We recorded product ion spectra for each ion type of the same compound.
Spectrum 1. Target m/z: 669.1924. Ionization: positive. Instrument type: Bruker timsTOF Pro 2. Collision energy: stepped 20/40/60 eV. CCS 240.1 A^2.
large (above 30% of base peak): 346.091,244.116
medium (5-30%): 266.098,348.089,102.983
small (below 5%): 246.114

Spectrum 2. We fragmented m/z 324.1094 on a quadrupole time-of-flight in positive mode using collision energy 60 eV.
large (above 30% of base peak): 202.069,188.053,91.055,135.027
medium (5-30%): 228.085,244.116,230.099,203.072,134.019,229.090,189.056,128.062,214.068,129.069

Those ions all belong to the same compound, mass 323.1016 from 669.1924 as [2M+Na]+, 323.1021 from 324.1094 as [M+H]+.
Which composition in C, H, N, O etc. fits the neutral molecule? C16H21NO2S2. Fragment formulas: from the [2M+Na]+ precursor, 346.091 C16H21NNaO2S2+, 266.098 C15H17NNaS+, 102.983 CH4NaO2S+. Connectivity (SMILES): CC(C)c1ccc(-c2csc(C(C)(C)S(C)(=O)=O)n2)cc1.
